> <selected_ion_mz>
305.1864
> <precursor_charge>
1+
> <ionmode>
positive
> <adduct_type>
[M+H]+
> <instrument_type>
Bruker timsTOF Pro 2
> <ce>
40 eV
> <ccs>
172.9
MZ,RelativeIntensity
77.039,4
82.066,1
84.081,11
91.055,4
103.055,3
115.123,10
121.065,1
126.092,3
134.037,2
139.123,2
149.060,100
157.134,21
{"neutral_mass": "304.1787", "precursor_ion": "C17H25N2O3+", "fragments": "157.134 C8H17N2O+; 149.060 C9H9O2+; 126.092 C7H12NO+; 115.123 C6H15N2+; 103.055 C8H7+; 91.055 C7H7+; 84.081 C5H10N+; 77.039 C6H5+", "diagnostic_ions": "91.055 = benzyl/tropylium, 77.039 = phenyl", "formula": "C17H24N2O3", "smiles": "CCc1ccc(C(=O)N(C)CC2CCN(C(C)=O)C2)c(O)c1"}
